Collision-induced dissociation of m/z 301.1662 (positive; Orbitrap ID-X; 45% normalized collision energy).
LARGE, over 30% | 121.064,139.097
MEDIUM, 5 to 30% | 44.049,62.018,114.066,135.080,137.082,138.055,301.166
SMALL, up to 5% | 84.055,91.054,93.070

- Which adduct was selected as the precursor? [M+H]+
- Molecular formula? C16H20N4O2
- Give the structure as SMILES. COc1ccccc1CCC(=O)N1CCn2c(C)nnc2C1
